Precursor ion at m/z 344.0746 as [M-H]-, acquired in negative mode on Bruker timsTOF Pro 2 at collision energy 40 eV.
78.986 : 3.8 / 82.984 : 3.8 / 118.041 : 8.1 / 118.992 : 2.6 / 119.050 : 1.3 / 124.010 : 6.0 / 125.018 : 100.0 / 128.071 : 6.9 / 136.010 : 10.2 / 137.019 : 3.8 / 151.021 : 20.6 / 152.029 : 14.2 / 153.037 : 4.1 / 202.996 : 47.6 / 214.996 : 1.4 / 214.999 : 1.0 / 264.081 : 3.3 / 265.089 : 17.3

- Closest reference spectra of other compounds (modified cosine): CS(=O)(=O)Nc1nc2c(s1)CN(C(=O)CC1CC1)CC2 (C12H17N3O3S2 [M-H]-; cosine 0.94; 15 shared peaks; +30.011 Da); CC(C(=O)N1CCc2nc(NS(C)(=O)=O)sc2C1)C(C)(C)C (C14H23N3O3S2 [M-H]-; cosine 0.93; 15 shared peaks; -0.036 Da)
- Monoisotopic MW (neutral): 345.0817
- Candidate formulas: C13H19N3O4S2 (+0.5 ppm), C11H18F2NO7P (+8.6 ppm), C14H9F2N7O2 (+9.6 ppm); 87 CHNOPSFCl formulas within 10 ppm
- Composition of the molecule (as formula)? C13H19N3O4S2
- Which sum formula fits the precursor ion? C13H18N3O4S2-
- Annotate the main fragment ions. 265.089 C12H15N3O2S-; 202.996 C6H7N2O2S2-; 152.029 C6H6N3S-; 136.010 C6H4N2S-; 125.018 C5H5N2S-
- Report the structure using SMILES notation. CCOC1CC1C(=O)N1CCc2nc(NS(C)(=O)=O)sc2C1
- Compound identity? N-[5-(2-ethoxycyclopropanecarbonyl)-4H,5H,6H,7H-[1,3]thiazolo[5,4-c]pyridin-2-yl]methanesulfonamide
